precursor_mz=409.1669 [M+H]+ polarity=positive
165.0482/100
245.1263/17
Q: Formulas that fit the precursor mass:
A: C20H23F3N4S (+0.2 ppm), C15H31Cl2FN2O5 (+0.5 ppm), C15H32ClF2N2O2PS (+4.3 ppm), C12H22F2N10O2S (-4.8 ppm); 76 CHNOPSFCl formulas within 5 ppm
Q: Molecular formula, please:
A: C20H23F3N4S
Q: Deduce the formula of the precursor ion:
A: C20H24F3N4S+
Q: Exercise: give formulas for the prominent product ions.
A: 245.1263 C12H16F3N2+; 165.0482 C8H9N2S+
Q: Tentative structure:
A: c1(NC(=S)N2CCN(Cc3ccc(C(F)(F)F)cc3)CC2)cc(C)cc(C)n1
Q: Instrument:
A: Orbitrap ID-X
Q: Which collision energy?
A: NCE 20
